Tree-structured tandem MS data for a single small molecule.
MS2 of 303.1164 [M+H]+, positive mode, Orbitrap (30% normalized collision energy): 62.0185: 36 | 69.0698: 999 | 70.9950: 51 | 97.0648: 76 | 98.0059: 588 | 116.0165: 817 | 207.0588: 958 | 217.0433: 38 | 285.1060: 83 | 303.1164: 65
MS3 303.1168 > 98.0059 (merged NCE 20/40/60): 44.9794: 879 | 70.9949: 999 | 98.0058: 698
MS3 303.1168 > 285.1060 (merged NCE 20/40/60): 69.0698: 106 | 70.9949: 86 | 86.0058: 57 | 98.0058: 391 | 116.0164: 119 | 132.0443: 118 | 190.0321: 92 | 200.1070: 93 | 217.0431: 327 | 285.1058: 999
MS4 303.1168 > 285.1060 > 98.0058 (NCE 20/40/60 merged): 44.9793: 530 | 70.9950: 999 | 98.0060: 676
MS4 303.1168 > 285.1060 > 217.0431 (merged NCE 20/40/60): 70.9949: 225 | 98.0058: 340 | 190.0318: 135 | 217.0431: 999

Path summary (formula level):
C16H19N2O2S+ -(C12H15NO2)-> C4H4NS+
C16H19N2O2S+ -(H2O)-> C16H17N2OS+ -(C12H13NO)-> C4H4NS+
C16H19N2O2S+ -(H2O)-> C16H17N2OS+ -(C5H8)-> C11H9N2OS+
Q: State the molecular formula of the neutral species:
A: C16H18N2O2S
Q: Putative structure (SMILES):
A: O=C(Nc1cccc(OCc2cscn2)c1)C1CCCC1
